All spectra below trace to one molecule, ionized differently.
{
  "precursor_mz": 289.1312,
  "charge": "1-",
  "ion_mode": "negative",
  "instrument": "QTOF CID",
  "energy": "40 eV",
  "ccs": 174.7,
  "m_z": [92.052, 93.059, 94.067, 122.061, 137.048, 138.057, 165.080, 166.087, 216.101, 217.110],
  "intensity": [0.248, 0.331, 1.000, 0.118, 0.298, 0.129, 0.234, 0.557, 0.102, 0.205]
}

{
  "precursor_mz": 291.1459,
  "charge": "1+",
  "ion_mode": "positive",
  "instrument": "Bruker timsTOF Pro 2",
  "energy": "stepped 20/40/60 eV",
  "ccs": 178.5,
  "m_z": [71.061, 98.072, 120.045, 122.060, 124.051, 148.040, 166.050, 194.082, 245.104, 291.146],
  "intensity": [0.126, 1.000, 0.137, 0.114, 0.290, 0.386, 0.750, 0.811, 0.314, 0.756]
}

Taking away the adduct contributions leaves 290.1385 from 289.1312 as [M-H]-, 290.1386 from 291.1459 as [M+H]+.
FORMULA: C14H18N4O3
FRAGMENTS: from the [M-H]- precursor, 217.110 C11H13N4O-, 166.087 C9H12NO2-, 94.067 C6H8N-, 93.059 C6H7N-, 92.052 C6H6N-
SMILES: CCOC(=O)c1c(C)[nH]c(C(=O)Nc2cnn(C)c2)c1C
